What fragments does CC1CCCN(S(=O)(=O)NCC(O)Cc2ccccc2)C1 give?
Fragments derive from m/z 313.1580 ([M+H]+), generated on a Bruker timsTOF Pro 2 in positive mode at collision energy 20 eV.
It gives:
strong (>30%): 191.085 295.148 [C15H23N2O2S+]
medium (5-30%): 117.070 [C9H9+] 313.158 [C15H25N2O3S+] 162.059 [C6H12NO2S+] 98.097 [C6H12N+] 179.085 134.097 [C9H12N+] 193.082
weak (<5%): 91.055 [C7H7+]
Ion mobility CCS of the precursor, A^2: 169.3
